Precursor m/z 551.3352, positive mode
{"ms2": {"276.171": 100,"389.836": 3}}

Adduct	[2M+H]+
Formula	C15H21N3O2
Fragments	276.171 C15H22N3O2+
Instrument	Bruker timsTOF Pro 2
Collision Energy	20 eV
Ccs	277.5
